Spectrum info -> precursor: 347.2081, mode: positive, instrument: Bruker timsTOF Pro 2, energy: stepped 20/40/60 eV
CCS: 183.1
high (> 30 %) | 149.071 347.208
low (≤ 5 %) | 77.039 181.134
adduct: [M+H]+
candidate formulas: C18H26N4O3 (+1.0 ppm), C13H29F3N4OS (-1.7 ppm), C17H31ClN2O3 (-4.3 ppm), C11H23FN10O2 (+5.4 ppm), C16H23FN8 (-6.2 ppm); 27 CHNOPSFCl formulas within 10 ppm
formula: C18H26N4O3
groups: amide; piperidine; pyrazole
smiles: NC(=O)C1CCC(C2CCN(C(=O)c3cc4n(n3)CCCC4)CC2)O1
